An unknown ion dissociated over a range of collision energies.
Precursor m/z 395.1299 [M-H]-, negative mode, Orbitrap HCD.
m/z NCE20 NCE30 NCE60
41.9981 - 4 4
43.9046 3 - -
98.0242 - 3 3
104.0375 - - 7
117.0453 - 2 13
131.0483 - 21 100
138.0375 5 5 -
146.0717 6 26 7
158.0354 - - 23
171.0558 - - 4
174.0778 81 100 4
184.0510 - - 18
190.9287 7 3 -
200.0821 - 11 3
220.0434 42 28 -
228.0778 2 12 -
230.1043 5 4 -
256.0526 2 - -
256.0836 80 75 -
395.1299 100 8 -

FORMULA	C19H20N6O2S
SMILES	Cn1nnnc1-c1cccc(NC(=O)CCC(=O)N2CCc3sccc3C2)c1
